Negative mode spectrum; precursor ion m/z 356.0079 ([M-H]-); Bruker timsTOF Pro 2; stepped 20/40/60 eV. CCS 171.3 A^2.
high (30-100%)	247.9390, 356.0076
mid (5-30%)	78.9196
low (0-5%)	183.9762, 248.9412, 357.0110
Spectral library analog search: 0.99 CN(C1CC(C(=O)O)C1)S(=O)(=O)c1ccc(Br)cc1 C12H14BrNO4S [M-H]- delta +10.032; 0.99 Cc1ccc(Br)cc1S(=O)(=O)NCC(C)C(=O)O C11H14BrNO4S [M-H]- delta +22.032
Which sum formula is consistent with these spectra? C13H16BrN3O2S
Which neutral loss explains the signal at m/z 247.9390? C6H8N2
What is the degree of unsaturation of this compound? 7
Resolved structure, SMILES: Cc1cc(Br)cc(S(=O)(=O)NCc2cnn(C)c2C)c1
